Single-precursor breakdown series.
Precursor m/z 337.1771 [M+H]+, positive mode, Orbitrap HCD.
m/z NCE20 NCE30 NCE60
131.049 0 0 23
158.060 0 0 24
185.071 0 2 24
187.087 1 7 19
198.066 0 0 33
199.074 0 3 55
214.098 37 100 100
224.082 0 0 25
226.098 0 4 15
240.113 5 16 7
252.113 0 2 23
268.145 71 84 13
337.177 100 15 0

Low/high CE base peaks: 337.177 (C18H21N6O+) / 214.098 (C12H12N3O+).
Question: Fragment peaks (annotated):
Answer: 268.145 C16H18N3O+; 252.113 C15H14N3O+; 240.113 C14H14N3O+; 226.098 C13H12N3O+; 224.082 C13H10N3O+; 214.098 C12H12N3O+; 198.066 C11H8N3O+; 187.087 C11H11N2O+
Question: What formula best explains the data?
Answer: C18H20N6O
Question: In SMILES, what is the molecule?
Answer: COc1ccccc1-c1ccc(N2CCC(n3ccnn3)CC2)nn1
